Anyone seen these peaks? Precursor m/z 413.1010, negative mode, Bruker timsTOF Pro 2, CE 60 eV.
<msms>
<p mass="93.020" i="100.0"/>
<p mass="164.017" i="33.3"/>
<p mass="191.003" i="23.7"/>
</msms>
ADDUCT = [M-H]-
NEUTRAL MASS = 414.1086
CANDIDATE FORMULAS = C16H17F3N6O2S (-0.7 ppm), C16H23ClF3N2O3P (-1.0 ppm), C13H26F3O7PS (-1.5 ppm), C14H16F6N6S (+5.2 ppm), C10H20Cl2N10O4 (+8.9 ppm); 236 CHNOPSFCl formulas within 10 ppm
FORMULA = C16H17F3N6O2S
PRECURSOR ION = C16H16F3N6O2S-
FRAGMENTS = 191.003 C7H3N4OS-; 164.017 C8H6NOS-
SMILES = O=C(Cc1csc(-c2nnc[nH]2)n1)N1CCC2CN(C(=O)C(F)(F)F)CC2C1
